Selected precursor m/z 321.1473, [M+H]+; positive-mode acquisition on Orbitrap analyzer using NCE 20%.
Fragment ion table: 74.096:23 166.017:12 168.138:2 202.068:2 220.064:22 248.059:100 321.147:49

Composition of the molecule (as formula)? C16H21ClN4O. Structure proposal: Clc1cc(C#N)cnc1N1CCC(C(=O)N(C)C(C)C)CC1.
